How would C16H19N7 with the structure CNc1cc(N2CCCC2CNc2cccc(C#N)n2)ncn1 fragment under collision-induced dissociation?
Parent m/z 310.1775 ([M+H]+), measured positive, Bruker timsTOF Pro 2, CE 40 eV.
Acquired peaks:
idx	ProductMz	I
1	81.045	10
2	132.057	9
3	137.083	58
4	150.090	8
5	163.099	31
6	186.104	8
7	191.130	100
8	310.178	6
Collision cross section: 170.7
